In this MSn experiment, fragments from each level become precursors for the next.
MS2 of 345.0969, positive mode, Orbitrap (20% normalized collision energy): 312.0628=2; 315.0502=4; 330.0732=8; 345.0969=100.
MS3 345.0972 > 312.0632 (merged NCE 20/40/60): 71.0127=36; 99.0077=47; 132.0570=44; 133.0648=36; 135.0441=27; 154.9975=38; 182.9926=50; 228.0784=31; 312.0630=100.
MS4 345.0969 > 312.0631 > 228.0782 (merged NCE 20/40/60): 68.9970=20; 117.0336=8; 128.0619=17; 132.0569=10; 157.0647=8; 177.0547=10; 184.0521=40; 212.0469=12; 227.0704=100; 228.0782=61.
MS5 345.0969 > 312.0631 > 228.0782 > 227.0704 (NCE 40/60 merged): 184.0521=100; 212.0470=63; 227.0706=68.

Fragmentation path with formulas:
C18H17O7+ -(CH5O)-> C17H12O6+
Q: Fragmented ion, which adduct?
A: [M+H]+
Q: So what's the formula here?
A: C18H16O7
Q: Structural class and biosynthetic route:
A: Shikimates and Phenylpropanoids; Flavonoids
Q: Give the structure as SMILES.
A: O(C)c1ccc(-c2cc(=O)c3c(O)c(OC)c(O)c(OC)c3o2)cc1
Q: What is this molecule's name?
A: Nevadensin
Q: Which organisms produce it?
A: Mentha x piperita, Limnophila geoffrayi, Ocimum americanum, among others
